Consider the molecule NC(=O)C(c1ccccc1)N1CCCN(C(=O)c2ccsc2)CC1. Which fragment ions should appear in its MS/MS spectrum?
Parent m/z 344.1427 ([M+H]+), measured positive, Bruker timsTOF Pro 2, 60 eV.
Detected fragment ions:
>30%: m/z 84.081 106.066 110.990
5-30%: m/z 77.039 79.054 82.995 91.054 145.040
<5%: m/z 82.065 180.049
